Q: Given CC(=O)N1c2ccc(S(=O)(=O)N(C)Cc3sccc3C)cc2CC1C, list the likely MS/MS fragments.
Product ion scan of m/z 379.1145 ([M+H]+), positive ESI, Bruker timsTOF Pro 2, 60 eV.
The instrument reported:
n	mass	intensity	Annotation
1	77.0393	12	C6H5+
2	111.0269	100	C6H7S+
3	117.0577	23	C8H7N+
4	118.0655	88	C8H8N+
5	132.0812	22	C9H10N+
6	133.0887	18	C9H11N+
7	148.0760	42	C9H10NO+
8	174.0926	11	C11H12NO+
CCS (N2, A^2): 190.1
